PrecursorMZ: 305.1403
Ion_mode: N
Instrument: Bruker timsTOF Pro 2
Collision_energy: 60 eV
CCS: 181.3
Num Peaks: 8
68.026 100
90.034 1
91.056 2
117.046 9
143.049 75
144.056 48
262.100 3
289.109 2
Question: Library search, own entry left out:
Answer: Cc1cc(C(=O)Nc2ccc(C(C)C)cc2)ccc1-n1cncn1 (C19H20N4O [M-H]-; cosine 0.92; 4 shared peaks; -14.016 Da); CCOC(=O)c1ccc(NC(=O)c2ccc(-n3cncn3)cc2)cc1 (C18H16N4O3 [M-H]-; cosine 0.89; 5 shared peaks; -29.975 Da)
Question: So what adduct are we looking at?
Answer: [M-H]-
Question: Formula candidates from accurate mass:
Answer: C18H18N4O (-1.6 ppm), C10H20ClFN8 (-2.5 ppm), C15H24F2O2S (+3.5 ppm); 27 CHNOPSFCl formulas within 10 ppm
Question: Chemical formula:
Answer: C18H18N4O
Question: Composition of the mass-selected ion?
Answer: C18H17N4O-
Question: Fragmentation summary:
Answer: 262.100 C16H12N3O-; 144.056 C8H6N3-; 143.049 C10H7O-; 68.026 C2H2N3-
Question: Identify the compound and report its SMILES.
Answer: Cc1ccccc1C(C)NC(=O)c1ccc(-n2cncn2)cc1
